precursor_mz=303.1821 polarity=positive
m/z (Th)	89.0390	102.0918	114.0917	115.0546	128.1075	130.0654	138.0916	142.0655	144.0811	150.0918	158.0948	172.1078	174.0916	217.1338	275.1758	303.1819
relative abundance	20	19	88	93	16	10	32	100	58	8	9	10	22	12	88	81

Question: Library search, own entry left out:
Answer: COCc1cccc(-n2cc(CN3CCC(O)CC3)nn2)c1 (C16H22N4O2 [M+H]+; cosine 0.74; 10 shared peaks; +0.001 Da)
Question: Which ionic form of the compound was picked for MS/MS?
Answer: [M+H]+
Question: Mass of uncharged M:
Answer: 302.1743
Question: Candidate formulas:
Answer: C9H22N10S (-0.5 ppm), C8H24ClFN8O (+0.9 ppm), C16H22N4O2 (+1.8 ppm), C13H26N4O2S (-9.3 ppm); 16 CHNOPSFCl formulas within 10 ppm
Question: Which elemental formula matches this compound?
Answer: C16H22N4O2
Question: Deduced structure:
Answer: COCc1cccc(-n2cc(CN3CCOCC3C)nn2)c1
Question: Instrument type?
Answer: Bruker timsTOF Pro 2
Question: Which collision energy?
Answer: stepped 20/40/60 eV
Question: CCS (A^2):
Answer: 180.4
